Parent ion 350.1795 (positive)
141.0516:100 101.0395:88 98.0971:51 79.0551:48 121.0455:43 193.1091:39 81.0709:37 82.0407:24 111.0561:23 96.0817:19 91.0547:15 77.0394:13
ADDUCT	[M+H]+
FORMULA	C17H21F2N5O
RDBE	9
SMILES	CC(NC(=O)N1CCCC(Cn2ccnn2)C1)c1cccc(F)c1F
NAME	N-[1-(2,3-difluorophenyl)ethyl]-3-[(1H-1,2,3-triazol-1-yl)methyl]piperidine-1-carboxamide
INSTRUMENT	Bruker timsTOF Pro 2
COLLISION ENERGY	60 eV
CCS	179.6
